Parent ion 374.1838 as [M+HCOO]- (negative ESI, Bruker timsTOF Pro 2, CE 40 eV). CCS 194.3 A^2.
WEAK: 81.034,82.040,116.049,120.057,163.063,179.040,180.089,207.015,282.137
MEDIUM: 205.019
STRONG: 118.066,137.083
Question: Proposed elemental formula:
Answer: C17H23N5O2
Question: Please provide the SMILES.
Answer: CCOC(CNC(=O)NC1CCc2ncnn2C1)c1ccccc1
Question: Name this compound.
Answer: 1-(2-ethoxy-2-phenylethyl)-3-{5H,6H,7H,8H-[1,2,4]triazolo[1,5-a]pyridin-6-yl}urea
